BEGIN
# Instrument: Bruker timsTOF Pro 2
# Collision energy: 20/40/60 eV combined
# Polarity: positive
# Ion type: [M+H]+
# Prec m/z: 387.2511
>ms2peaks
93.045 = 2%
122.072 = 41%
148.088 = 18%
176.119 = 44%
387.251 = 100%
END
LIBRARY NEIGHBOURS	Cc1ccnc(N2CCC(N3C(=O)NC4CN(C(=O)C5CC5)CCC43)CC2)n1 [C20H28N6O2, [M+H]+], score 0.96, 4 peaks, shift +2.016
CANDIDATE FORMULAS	C19H34F4O3 (-1.5 ppm), C20H30N6O2 (+2.1 ppm), C14H32F2N6O4 (-3.8 ppm), C22H36F2OS (-4.3 ppm), C28H31F (+7.4 ppm); 43 CHNOPSFCl formulas within 10 ppm
FORMULA	C20H30N6O2
PRECURSOR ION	C20H31N6O2+
FRAGMENTS	176.119 C10H14N3+, 148.088 C8H10N3+, 122.072 C6H8N3+
RDBE	9
SMILES	Cc1ccnc(N2CCC(N3C(=O)NC4CN(C(=O)C(C)C)CCC43)CC2)n1
